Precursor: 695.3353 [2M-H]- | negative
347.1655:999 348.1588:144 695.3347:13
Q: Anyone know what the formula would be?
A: C15H28N2O5S
Q: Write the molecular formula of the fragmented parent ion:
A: C30H55N4O10S2-
Q: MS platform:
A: Bruker timsTOF Pro 2
Q: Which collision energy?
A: 20 eV
Q: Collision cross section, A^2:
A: 263.5
